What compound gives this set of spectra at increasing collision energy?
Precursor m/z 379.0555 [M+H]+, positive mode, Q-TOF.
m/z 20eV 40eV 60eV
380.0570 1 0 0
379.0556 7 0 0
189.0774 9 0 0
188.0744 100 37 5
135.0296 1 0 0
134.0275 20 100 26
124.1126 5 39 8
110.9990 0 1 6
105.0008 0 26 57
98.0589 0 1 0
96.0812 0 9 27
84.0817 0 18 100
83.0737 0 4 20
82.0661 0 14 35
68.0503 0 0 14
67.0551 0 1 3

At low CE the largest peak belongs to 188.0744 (C8H14NO2S+); by high CE, 84.0817 (C5H10N+) is largest.
fragments	188.0744 C8H14NO2S+, 134.0275 C4H8NO2S+, 105.0008 C3H5O2S+, 84.0817 C5H10N+, 83.0737 C5H9N+, 82.0661 C5H8N+, 68.0503 C4H6N+
formula	C14H19ClN2O4S2
name	2-chloro-N-[(3R)-1-(cyclopropanesulfonyl)piperidin-3-yl]benzene-1-sulfonamide
smiles	O=S(=O)(NC1CCCN(S(=O)(=O)C2CC2)C1)c1ccccc1Cl
